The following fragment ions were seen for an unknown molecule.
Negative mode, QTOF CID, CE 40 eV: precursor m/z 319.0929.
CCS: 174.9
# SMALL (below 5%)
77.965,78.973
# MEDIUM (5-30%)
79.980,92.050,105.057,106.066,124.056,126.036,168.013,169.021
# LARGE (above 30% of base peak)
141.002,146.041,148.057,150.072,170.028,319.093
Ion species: [M-H]-
Elemental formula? C16H17FN2O2S
Please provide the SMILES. C1CCN(Cc2ccccc2S(N)(=O)=O)c2ccc(F)cc21
